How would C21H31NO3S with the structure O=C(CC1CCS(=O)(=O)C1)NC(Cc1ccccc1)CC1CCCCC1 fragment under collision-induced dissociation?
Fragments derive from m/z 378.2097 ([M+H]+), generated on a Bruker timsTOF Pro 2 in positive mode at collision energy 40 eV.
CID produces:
91.0546 ... 100, 161.0271 ... 55, 105.0702 ... 38, 133.0323 ... 24, 97.1014 ... 21, 119.0860 ... 8, 131.0858 ... 7, 117.0705 ... 6
Ion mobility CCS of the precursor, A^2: 194.2
